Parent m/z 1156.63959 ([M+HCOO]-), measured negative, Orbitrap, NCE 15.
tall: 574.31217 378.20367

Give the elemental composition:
C57H89N7O15
Name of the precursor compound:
Didemnin B
SMILES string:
CCC(C)C1NC(=O)C(NC(=O)C(CC(C)C)N(C)C(=O)C2CCCN2C(=O)C(C)O)C(C)OC(=O)C(Cc2ccc(OC)cc2)N(C)C(=O)C2CCCN2C(=O)C(CC(C)C)NC(=O)C(C)C(=O)C(C(C)C)OC(=O)CC1O
Taxonomic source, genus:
Trididemnum
